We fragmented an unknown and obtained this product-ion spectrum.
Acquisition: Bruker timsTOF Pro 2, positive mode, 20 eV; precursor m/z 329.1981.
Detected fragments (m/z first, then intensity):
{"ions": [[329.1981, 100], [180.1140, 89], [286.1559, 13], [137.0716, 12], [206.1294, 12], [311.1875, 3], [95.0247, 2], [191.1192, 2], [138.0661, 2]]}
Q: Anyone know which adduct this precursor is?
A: [M+H]+
Q: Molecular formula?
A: C18H24N4O2
Q: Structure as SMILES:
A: COc1ccccc1N1CCN(C(=O)c2cn(C(C)C)cn2)CC1
Q: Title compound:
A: 1-(2-methoxyphenyl)-4-[1-(propan-2-yl)-1H-imidazole-4-carbonyl]piperazine
